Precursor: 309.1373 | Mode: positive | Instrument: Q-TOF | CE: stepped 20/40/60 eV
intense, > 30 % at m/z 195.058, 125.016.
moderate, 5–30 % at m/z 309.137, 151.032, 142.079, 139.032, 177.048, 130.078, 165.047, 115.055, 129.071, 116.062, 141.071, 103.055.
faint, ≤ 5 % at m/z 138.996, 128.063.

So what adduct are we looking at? [M+H]+
Monoisotopic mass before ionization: 308.1292
Molecular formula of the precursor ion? C16H22ClN2O2+
Which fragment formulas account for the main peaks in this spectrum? 195.058 C11H12ClO+; 151.032 C9H8Cl+; 142.079 C11H10+; 139.032 C8H8Cl+; 125.016 C7H6Cl+
Identify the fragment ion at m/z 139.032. C8H8Cl+
Which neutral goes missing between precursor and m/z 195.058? C5H10N2O
Class-specific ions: 125.016 = chlorobenzyl
Assigned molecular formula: C16H21ClN2O2
Rings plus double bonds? 7
Functional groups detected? amide, secondary amine, benzene ring, piperazine, aryl chloride
Best-matching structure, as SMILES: O=C(N1CCNCC1)C1(c2ccccc2Cl)CCOCC1
Which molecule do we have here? 1-[4-(2-chlorophenyl)oxane-4-carbonyl]piperazine
